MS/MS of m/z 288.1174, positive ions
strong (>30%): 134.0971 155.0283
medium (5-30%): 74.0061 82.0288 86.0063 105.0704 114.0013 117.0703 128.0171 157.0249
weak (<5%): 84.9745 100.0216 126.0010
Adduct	[M+H]+
Formula	C15H17N3OS
Precursor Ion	C15H18N3OS+
Name	N,3-dimethyl-4-(1,2,3,4-tetrahydroisoquinoline-2-carbonyl)-1,2-thiazol-5-amine
Smiles	CNc1snc(C)c1C(=O)N1CCc2ccccc2C1
Instrument	Bruker timsTOF Pro 2
Collision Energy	40 eV
Ccs	166.4
